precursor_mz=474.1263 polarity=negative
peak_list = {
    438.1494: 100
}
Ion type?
[M+Cl]-
Candidate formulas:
C23H25N3O4S (+0.7 ppm), C22H23FN5O2P (-1.0 ppm), C12H26Cl2F3N9O (-4.7 ppm), C12H27F2N5O8S (+4.7 ppm); 100 CHNOPSFCl formulas within 5 ppm
MolecularFormula:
C23H25N3O4S
Proposed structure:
CCc1noc(NC(C)=O)c1-c1ccc(C)c(S(=O)(=O)N2CCCc3ccccc32)c1
What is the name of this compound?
N-{3-ETHYL-4-[4-METHYL-3-(1,2,3,4-TETRAHYDROQUINOLINE-1-SULFONYL)PHENYL]-1,2-OXAZOL-5-YL}ACETAMIDE
Which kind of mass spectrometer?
Orbitrap ID-X
Energy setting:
NCE 15
